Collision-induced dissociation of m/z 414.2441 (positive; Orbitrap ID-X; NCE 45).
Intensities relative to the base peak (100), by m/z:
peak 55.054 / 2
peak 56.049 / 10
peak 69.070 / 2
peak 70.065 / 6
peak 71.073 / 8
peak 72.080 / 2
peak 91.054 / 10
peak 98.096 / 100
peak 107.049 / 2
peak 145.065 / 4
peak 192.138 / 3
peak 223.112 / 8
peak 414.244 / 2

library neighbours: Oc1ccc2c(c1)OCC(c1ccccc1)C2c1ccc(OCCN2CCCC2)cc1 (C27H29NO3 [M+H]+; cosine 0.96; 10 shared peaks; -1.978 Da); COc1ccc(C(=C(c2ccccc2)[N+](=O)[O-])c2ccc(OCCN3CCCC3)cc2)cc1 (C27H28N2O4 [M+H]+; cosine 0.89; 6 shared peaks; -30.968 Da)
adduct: [M+H]+
neutral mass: 413.2355
candidate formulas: C25H32FNO3 (+0.5 ppm), C22H37Cl2N3 (+0.9 ppm), C18H38ClFN3O2P (-1.4 ppm), C13H35N9O2S2 (+3.2 ppm), C28H31NO2 (+3.3 ppm); 29 CHNOPSFCl formulas within 5 ppm
formula: C28H31NO2
diagnostic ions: 91.054 = benzyl/tropylium; 70.065 = pyrrolinium (proline/pyrrolidine immonium)
smiles: Oc1ccc2c(c1)CCC(c1ccccc1)C2c1ccc(OCCN2CCCC2)cc1
name: Lasofoxifene
